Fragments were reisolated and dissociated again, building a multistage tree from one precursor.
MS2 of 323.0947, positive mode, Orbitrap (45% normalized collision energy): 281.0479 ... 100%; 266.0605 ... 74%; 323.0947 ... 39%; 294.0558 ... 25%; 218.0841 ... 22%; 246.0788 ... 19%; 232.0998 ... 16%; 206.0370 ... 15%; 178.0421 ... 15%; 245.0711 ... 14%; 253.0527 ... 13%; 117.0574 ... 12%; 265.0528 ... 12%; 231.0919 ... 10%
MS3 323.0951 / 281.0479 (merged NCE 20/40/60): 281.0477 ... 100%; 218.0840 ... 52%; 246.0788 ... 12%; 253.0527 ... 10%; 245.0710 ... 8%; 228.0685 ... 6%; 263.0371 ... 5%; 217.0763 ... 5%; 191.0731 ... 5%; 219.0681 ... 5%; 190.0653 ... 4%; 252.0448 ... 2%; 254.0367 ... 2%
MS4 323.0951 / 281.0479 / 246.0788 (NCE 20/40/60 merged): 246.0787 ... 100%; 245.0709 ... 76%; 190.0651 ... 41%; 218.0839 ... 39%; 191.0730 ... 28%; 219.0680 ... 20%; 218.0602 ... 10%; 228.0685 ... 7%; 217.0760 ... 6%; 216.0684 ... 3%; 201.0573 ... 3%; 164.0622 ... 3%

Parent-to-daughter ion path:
C19H16ClN2O+, minus C3H6 gives C16H10ClN2O+, minus Cl gives C16H10N2O+
What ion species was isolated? [M+H-H2O]+. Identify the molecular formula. C19H17ClN2O2. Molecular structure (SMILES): CCCN1C(=O)C(O)(c2c[nH]c3ccccc23)c2cc(Cl)ccc21. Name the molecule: 5-chloro-1-propyl-3-hydroxy-1,3-dihydro-3,3'-(1'H,2H)-bisindol-2-one.
